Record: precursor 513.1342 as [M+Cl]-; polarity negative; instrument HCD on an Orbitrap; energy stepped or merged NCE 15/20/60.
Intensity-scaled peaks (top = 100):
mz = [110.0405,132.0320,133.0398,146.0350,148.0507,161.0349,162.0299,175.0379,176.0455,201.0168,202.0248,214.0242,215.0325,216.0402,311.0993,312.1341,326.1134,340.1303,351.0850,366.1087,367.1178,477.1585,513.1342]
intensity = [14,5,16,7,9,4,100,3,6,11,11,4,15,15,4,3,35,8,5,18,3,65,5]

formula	C25H23FN4O5
smiles	COc1ccc(CCn2c(=O)c3ncccc3n(CC(=O)Nc3ccc(F)cc3)c2=O)cc1OC
